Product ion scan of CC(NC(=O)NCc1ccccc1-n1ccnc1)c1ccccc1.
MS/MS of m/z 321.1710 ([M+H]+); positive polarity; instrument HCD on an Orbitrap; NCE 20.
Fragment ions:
mz,intensity,formula
105.0698,28,C8H9+
142.1224,9,
150.0549,5,
174.1028,8,C10H12N3+
200.0820,16,C11H10N3O+
217.1086,100,C11H13N4O+
321.1714,40,C19H21N4O+
